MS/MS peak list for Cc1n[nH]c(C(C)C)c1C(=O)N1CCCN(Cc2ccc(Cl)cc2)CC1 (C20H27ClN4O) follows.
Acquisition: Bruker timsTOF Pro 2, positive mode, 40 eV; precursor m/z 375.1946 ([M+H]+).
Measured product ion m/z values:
151.0872	100
225.1160	26
125.0159	20
123.0561	4
123.0929	3
133.0767	3
99.0924	2
